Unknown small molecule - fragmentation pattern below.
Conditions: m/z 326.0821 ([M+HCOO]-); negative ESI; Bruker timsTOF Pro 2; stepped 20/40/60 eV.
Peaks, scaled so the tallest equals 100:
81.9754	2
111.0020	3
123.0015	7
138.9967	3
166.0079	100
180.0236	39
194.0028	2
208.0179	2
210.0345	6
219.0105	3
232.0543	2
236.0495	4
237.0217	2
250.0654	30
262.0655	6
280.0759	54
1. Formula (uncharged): C12H15N3O3S
2. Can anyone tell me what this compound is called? 5-[2-hydroxy-2-(1-hydroxycyclobutyl)ethyl]-3-methyl-4H,5H-[1,2]thiazolo[5,4-d]pyrimidin-4-one
3. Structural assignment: Cc1nsc2ncn(CC(O)C3(O)CCC3)c(=O)c12
